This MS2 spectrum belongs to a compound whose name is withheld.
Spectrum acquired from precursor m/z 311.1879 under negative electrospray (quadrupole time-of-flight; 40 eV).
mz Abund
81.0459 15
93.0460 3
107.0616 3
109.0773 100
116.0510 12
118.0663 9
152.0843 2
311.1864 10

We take [M-H]-, so the intact neutral weighs 311.1879 + 1.0073 = 312.1952 Da.
Of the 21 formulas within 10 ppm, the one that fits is C18H24N4O (+0.5 ppm, RDBE 9).
Product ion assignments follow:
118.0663 C8H8N-, loss of C10H15N3O
116.0510 C8H6N-, loss of C10H17N3O
109.0773 C6H9N2-, loss of C12H14N2O
93.0460 C5H5N2-, loss of C13H18N2O
81.0459 C4H5N2-, loss of C14H18N2O
Interpreted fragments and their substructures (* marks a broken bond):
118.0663 *N1CCc2ccccc21
116.0510 *N1CCc2ccccc21
109.0773 *c1cc(C(C)C)[nH]n1
The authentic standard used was N-[3-(2,3-dihydro-1H-indol-1-yl)propyl]-5-(propan-2-yl)-1H-pyrazole-3-carboxamide, C18H24N4O, SMILES CC(C)c1cc(C(=O)NCCCN2CCc3ccccc32)n[nH]1.
